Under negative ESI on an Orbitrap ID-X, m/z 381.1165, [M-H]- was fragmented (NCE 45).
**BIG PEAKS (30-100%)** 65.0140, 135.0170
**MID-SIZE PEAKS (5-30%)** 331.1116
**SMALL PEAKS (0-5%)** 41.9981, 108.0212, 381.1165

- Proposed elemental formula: C17H17F3N4O3
- Key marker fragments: 41.9981 = cyanate
- Which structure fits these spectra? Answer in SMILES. Cc1c(NC(=O)c2cc(C(F)(F)F)[nH]n2)cccc1C(=O)N1CCOCC1
